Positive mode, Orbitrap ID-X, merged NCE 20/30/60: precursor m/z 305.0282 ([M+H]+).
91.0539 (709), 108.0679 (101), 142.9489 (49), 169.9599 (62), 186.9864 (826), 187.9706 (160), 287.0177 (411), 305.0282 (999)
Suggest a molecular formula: C14H13BrN2O. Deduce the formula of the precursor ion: C14H14BrN2O+. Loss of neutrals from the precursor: H2O (water) to 287.0177. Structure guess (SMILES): Cc1nc(NC(=O)Cc2ccccc2)ccc1Br.
